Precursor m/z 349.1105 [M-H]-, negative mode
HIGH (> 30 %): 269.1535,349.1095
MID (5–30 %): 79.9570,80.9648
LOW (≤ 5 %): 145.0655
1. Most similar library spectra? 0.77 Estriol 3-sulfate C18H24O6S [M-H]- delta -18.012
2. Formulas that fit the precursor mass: C19H23FOS2 (+1.0 ppm), C10H21ClF2N4O5 (+2.6 ppm), C18H22O5S (-2.9 ppm), C11H22N6O3S2 (-4.9 ppm); 48 CHNOPSFCl formulas within 5 ppm
3. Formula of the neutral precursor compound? C18H22O5S
4. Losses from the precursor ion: O3S (sulfur trioxide) to 269.1535
5. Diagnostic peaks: 79.9570 = SO3 radical anion
6. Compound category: Steroids and steroid derivatives / Sulfated steroids
7. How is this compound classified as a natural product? Terpenoids; Steroids; Estrane steroids
8. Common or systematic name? Estrone sulfate
9. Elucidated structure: CC12CCC3c4ccc(OS(=O)(=O)O)cc4CCC3C1CCC2=O
10. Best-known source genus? Homo
11. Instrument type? Orbitrap ID-X
12. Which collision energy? stepped or merged NCE 20/45/60
